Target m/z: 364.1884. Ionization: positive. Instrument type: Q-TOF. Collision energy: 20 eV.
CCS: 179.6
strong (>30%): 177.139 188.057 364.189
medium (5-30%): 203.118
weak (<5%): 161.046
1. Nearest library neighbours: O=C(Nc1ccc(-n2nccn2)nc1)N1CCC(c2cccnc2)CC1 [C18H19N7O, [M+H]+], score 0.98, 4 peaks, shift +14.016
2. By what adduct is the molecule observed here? [M+H]+
3. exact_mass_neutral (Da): 363.1808
4. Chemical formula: C19H21N7O
5. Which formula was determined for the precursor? C19H22N7O+
6. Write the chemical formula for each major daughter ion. 203.118 C12H15N2O+, 188.057 C8H6N5O+, 177.139 C11H17N2+
7. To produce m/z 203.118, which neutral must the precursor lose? C7H7N5
8. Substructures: urea, pyridine, piperidine
9. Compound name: 4-(6-methylpyridin-3-yl)-N-[6-(2H-1,2,3-triazol-2-yl)pyridin-3-yl]piperidine-1-carboxamide
10. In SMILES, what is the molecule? Cc1ccc(C2CCN(C(=O)Nc3ccc(-n4nccn4)nc3)CC2)cn1
